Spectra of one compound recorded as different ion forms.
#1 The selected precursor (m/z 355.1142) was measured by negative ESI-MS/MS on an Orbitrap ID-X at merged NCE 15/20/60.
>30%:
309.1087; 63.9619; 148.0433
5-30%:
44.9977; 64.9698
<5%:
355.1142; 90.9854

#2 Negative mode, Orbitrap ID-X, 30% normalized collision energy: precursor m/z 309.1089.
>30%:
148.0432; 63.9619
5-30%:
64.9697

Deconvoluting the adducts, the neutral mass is 310.1160 from 355.1142 as [M+HCOO]-; 310.1162 from 309.1089 as [M-H]-.
Formula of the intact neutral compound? C12H20F2N2O3S. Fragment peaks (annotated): from the [M+HCOO]- precursor, 309.1087 C12H19F2N2O3S-, 148.0433 C5H10NO2S-, 64.9698 HO2S-, 63.9619 O2S-. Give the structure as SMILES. O=C(NC1CCC(F)(F)CC1)N1CCCS(=O)(=O)CC1.
